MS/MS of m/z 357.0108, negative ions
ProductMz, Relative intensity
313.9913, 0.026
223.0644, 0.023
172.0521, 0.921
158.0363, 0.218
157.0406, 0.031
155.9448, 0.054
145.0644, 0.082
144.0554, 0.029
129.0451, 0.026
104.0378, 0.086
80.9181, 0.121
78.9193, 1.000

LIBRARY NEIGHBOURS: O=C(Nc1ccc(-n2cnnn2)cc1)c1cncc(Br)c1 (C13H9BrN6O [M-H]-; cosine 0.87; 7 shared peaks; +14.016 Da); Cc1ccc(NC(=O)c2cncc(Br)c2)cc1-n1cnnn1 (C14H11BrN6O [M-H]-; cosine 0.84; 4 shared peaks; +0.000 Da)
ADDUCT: [M-H]-
FORMULA: C14H11BrN6O
FRAGMENTS: 155.9448 C5H3BrN-; 104.0378 C6H4N2-; 78.9193 Br-
SMILES: Cc1nnnn1-c1cccc(NC(=O)c2cncc(Br)c2)c1
INSTRUMENT: Bruker timsTOF Pro 2
COLLISION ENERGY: 40 eV
CCS: 175.2
